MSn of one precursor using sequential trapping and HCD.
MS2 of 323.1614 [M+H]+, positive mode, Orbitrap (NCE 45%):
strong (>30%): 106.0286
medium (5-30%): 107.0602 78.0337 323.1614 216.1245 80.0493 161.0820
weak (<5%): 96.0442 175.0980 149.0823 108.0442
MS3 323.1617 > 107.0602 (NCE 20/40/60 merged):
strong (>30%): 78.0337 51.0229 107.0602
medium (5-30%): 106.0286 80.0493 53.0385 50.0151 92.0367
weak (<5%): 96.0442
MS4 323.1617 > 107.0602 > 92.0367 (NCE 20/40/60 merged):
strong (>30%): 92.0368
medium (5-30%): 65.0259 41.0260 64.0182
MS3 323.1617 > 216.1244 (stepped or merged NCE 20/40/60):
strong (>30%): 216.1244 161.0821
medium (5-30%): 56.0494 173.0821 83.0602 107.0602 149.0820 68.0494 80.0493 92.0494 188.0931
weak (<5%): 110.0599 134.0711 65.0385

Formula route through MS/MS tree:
C17H19N6O+ -(C11H12N4O)-> C6H7N2+ -(CH3)-> C5H4N2+
C17H19N6O+ -(C6H5NO)-> C11H14N5+
- Elemental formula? C17H18N6O
- Identity: 1-{5-METHYL-[1,2,4]TRIAZOLO[4,3-A]PYRIDIN-3-YL}-4-(PYRIDINE-3-CARBONYL)PIPERAZINE
- Best-matching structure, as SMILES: Cc1cccc2nnc(N3CCN(C(=O)c4cccnc4)CC3)n12
